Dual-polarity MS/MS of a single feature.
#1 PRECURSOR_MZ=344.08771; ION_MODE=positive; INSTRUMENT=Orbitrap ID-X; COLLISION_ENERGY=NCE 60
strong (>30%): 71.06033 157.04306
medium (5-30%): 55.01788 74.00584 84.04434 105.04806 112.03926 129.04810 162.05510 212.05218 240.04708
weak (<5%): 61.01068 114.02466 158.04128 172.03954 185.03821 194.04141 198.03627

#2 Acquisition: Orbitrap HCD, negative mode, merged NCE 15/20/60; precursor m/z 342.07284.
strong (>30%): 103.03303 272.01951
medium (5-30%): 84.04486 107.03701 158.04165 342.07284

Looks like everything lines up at 343.0804 from 344.08771 as [M+H]+, 343.0801 from 342.07284 as [M-H]- neutral.
Q: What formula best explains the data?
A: C14H15F2N3O3S
Q: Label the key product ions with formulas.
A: from the [M-H]- precursor, 272.01951 C11H8F2NO3S-, 107.03701 C6H5NO-, 103.03303 C3H7N2S-, 84.04486 C4H6NO-
Q: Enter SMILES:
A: CN=C1SC(CC(=O)Nc2ccc(OC(F)F)cc2)C(=O)N1C
